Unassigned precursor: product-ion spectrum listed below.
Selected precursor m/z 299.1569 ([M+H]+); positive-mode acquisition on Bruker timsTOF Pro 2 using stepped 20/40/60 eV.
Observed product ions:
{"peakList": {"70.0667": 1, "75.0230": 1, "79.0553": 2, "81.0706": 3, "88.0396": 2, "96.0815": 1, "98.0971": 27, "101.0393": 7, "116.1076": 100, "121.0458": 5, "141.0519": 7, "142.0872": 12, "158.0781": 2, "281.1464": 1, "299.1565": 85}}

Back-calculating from [M+H]+, 299.1569 - 1.0073 yields a neutral mass of 298.1496 Da.
24 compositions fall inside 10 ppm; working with C15H20F2N2O2 (+1.1 ppm; RDBE 6).
How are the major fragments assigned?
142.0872 C7H12NO2+, loss of C8H9F2N
141.0519 C8H7F2+, loss of C7H14N2O2
116.1076 C6H14NO+, loss of C9H7F2NO
98.0971 C6H12N+, loss of C9H9F2NO2
81.0706 C6H9+, loss of C9H12F2N2O2
It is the C15H20F2N2O2 compound drawn as c1(F)ccc(F)c(CCNC(=O)N2CCCC(CO)C2)c1.
